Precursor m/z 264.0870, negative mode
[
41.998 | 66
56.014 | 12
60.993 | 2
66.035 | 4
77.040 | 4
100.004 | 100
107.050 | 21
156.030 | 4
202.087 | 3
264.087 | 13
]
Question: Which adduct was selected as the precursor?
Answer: [M-H]-
Question: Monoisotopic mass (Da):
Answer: 265.0950
Question: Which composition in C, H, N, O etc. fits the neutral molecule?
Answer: C13H15NO5
Question: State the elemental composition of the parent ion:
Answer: C13H14NO5-
Question: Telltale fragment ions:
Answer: 41.998 = cyanate
Question: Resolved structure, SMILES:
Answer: O=C(O)C1C(O)CCN1C(=O)OCc1ccccc1
Question: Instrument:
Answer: Orbitrap ID-X, MSn scans merged into one pseudo-MS2
Question: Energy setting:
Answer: merged NCE 20/30/40/60
